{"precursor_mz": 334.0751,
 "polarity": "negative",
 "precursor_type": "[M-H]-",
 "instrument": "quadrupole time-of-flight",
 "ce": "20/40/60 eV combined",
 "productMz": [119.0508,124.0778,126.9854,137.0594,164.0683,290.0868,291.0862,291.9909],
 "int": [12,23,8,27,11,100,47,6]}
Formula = C16H17NO5S
Groups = carboxylic acid, amide, morpholine, furan, thiophene
Name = 5-[3-(5-ethylfuran-2-yl)morpholine-4-carbonyl]thiophene-2-carboxylic acid
Smiles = CCc1ccc(C2COCCN2C(=O)c2ccc(C(=O)O)s2)o1
